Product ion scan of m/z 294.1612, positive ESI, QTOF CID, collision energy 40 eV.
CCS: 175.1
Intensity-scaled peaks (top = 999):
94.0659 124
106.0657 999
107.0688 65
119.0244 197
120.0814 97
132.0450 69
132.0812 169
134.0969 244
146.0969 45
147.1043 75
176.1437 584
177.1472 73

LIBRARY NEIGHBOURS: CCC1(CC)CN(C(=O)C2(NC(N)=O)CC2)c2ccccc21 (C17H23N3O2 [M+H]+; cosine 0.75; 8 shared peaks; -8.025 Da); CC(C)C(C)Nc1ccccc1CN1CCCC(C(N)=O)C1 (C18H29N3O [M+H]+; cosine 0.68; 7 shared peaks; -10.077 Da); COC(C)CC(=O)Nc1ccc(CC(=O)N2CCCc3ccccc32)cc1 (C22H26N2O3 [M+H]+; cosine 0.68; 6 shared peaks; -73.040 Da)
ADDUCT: [M+H]+
CANDIDATE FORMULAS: C17H24ClNO (-2.5 ppm), C18H19N3O (+3.8 ppm), C13H19F4N3 (+8.2 ppm), C11H16FN9 (+9.1 ppm); 15 CHNOPSFCl formulas within 10 ppm
FORMULA: C18H19N3O
PRECURSOR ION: C18H20N3O+
FRAGMENTS: 176.1437 C12H18N+, 147.1043 C10H13N+, 132.0450 C8H6NO+, 119.0244 C6H3N2O+, 106.0657 C7H8N+
SMILES: C(C)C1(CC)CN(C(=O)c2cc(C#N)c[nH]2)c2ccccc21
